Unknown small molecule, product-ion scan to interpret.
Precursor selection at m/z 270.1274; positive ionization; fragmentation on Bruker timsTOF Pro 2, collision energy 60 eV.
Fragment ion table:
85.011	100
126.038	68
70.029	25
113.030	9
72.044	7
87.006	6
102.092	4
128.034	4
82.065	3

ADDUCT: [M+H]+
PRECURSOR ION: C12H20N3O2S+
FRAGMENTS: 126.038 C6H8NS+, 113.030 C5H7NS+, 102.092 C5H12NO+, 72.044 C3H6NO+, 70.029 C3H4NO+
FORMULA: C12H19N3O2S
RDBE: 5
GROUPS: urea; morpholine; thiazole
SMILES: Cc1nc(CCNC(=O)N2CCOCC2C)cs1
